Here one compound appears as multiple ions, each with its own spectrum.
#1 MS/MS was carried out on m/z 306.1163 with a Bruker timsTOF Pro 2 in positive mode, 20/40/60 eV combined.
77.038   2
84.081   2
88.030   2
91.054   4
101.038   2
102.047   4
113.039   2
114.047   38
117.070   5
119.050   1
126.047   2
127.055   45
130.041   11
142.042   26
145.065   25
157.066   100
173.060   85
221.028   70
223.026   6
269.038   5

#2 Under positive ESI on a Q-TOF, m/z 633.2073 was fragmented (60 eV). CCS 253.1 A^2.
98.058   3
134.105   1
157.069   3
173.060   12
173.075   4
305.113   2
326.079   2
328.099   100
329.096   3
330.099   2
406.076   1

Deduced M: 305.1090 from 306.1163 as [M+H]+; 305.1090 from 633.2073 as [2M+Na]+.
Formula	C16H19NO3S
Fragments	from the [2M+Na]+ precursor, 328.099 C16H19NNaO3S+
Smiles	COc1ccc(S(=O)(=O)NC2CCCC2)c2ccccc12
